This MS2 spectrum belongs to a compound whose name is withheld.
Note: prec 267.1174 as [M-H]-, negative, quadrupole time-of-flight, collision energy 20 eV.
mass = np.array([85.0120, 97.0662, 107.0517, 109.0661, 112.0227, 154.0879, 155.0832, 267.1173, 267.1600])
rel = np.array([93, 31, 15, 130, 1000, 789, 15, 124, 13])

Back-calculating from [M-H]-, 267.1174 + 1.0073 yields a neutral mass of 268.1247 Da.
Accurate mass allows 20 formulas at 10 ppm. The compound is C13H20N2O2S (+0.5 ppm, 5 rings plus double bonds).
Peak-by-peak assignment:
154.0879 C8H12NO2-, loss of C5H7NS
112.0227 C5H6NS-, loss of C8H13NO2
109.0661 C7H9O-, loss of C6H10N2OS
97.0662 C6H9O-, loss of C7H10N2OS
85.0120 C4H5S-, loss of C9H14N2O2
Which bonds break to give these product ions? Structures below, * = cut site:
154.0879 *C(=O)NCC1CCCCC1O
112.0227 *Nc1ccc(C)s1
97.0662 *C1CCCCC1O
85.0120 *c1ccc(*)s1
ID: Cc1ccc(NC(=O)NCC2CCCCC2O)s1  FORMULA: C13H20N2O2S
